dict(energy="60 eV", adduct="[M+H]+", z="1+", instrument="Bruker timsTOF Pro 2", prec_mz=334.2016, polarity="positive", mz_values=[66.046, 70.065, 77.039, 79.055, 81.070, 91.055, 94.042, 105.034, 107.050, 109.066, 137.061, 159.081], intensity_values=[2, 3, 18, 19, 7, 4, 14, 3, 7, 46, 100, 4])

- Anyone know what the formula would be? C19H27NO4
- functional_groups: amide, alcohol, methoxy, benzene ring
- Candidate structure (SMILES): COc1ccc(CNC(=O)C2CC(C)(O)C2)c(OC2CCCC2)c1
